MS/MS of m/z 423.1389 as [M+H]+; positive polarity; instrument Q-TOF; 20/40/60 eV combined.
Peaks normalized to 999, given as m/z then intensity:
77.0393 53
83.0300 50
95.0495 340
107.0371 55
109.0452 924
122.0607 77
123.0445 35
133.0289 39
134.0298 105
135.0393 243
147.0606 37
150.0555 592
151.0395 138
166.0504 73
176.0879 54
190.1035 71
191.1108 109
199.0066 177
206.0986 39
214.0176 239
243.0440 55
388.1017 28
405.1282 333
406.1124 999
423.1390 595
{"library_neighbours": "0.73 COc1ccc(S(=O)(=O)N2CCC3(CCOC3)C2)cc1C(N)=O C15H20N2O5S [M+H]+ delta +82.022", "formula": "C20H23FN2O5S", "smiles": "COc1ccc(S(=O)(=O)N2CCC(CO)(Cc3ccc(F)cc3)C2)cc1C(N)=O"}
